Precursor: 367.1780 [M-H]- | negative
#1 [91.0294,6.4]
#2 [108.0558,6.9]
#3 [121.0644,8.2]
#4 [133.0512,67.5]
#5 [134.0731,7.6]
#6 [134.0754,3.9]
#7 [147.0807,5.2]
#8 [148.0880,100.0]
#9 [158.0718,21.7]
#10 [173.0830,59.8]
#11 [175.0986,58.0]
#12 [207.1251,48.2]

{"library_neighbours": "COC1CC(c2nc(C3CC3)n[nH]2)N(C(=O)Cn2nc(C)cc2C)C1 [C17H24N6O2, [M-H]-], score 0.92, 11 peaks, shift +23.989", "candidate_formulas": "C20H24N4O3 (+1.2 ppm), C15H25ClN8O (+3.5 ppm), C18H34Cl2O3 (-8.8 ppm); 60 CHNOPSFCl formulas within 10 ppm", "formula": "C20H24N4O3", "fragments": "173.0830 C9H9N4-, 148.0880 C8H10N3-, 133.0512 C6H5N4-", "groups": "amide, methoxy, benzene ring, pyrrolidine", "smiles": "COC1CC(c2nc(C3CC3)n[nH]2)N(C(=O)C2OCCc3ccccc32)C1", "instrument": "Bruker timsTOF Pro 2", "collision_energy": "60 eV", "ccs": "191.1"}
